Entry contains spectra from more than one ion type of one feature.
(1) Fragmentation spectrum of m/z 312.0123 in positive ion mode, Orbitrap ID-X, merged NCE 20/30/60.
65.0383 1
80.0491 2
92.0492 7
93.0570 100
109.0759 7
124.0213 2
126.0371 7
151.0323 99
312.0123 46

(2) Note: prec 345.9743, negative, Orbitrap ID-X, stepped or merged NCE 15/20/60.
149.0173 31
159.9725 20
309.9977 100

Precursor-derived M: 311.0050 from 312.0123 as [M+H]+, 311.0049 from 345.9743 as [M+Cl]-.
- Which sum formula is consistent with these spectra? C13H11Cl2N3S
- What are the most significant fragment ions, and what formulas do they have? from the [M+Cl]- precursor, 309.9977 C13H10Cl2N3S-, 159.9725 C6H4Cl2N-, 149.0173 C7H5N2S-
- Structure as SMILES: SC(=NCc1cccnc1)Nc1ccc(Cl)c(Cl)c1
